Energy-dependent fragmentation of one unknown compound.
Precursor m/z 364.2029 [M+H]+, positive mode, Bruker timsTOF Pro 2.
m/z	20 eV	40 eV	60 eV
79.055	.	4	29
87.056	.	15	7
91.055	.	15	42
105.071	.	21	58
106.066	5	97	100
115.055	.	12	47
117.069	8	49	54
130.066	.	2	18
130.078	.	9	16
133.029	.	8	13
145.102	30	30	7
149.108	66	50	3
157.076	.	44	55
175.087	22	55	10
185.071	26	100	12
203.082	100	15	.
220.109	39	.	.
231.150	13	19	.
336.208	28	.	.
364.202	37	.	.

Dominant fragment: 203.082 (C11H11N2O2+) at low energy, 106.066 (C7H8N+) at high energy.
Suggest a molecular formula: C22H25N3O2. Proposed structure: Cc1ccccc1C1(CNC(=O)N2CCNC(=O)C2c2ccccc2)CC1.
